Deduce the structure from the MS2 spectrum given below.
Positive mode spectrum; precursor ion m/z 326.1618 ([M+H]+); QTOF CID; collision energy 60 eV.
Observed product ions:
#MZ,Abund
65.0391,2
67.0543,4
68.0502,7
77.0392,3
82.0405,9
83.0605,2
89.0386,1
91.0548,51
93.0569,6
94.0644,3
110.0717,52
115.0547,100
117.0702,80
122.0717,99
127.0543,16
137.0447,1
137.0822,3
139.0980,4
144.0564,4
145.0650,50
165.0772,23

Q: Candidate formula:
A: C17H19N5O2
Q: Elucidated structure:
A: CC(NC(=O)NCc1nnc2n1CCC2)c1cc2ccccc2o1
